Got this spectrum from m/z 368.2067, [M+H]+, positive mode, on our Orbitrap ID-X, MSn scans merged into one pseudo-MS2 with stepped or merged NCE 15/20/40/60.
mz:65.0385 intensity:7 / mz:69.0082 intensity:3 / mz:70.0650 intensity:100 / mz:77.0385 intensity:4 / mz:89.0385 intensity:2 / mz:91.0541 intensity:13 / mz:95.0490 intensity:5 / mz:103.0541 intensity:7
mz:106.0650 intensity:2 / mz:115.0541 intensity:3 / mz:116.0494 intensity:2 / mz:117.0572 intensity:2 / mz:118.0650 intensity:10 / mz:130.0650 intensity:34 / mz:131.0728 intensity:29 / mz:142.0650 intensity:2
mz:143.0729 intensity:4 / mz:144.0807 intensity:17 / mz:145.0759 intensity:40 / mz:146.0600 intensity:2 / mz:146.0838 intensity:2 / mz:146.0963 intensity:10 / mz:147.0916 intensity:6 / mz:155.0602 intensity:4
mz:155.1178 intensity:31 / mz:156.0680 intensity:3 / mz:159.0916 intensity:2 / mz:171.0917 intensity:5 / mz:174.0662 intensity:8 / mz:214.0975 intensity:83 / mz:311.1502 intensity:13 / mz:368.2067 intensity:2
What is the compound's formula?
C20H25N5O2
Assigned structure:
Cc1cc(NC(=O)N2CCCC2C(=O)NC2CC2)nn1-c1ccc(C)cc1
Name:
N2-cyclopropyl-N1-[5-methyl-1-(4-methylphenyl)-1H-pyrazol-3-yl]pyrrolidine-1,2-dicarboxamide
